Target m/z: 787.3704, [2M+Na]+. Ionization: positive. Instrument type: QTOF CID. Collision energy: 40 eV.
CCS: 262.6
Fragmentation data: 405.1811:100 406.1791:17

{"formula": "C22H26N2O4"}
